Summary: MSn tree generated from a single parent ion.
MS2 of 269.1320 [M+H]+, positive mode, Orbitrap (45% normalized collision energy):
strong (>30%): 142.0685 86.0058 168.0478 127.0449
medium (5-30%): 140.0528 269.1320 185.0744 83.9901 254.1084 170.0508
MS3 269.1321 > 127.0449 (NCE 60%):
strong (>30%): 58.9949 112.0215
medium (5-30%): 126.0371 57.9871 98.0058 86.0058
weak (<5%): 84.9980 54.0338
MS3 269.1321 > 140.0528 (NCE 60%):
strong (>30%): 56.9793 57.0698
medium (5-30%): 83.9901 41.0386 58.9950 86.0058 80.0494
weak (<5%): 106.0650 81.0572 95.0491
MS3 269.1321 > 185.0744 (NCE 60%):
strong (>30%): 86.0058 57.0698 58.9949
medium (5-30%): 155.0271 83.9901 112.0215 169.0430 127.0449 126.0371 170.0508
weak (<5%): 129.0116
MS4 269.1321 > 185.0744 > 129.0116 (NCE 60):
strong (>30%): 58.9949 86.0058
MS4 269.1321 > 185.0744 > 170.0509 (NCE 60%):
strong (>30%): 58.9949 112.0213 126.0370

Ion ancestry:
C13H21N2O2S+ -(C7H12NO2)-> C6H9NS+
C13H21N2O2S+ -(C6H11NO2)-> C7H10NS+
C13H21N2O2S+ -(C5H8O)-> C8H13N2OS+ -(C4H8)-> C4H5N2OS+
C13H21N2O2S+ -(C5H8O)-> C8H13N2OS+ -(CH3)-> C7H10N2OS+
1. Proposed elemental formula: C13H20N2O2S
2. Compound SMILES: CC(C)(C)c1ncc(C(=O)NCC2CCCO2)s1
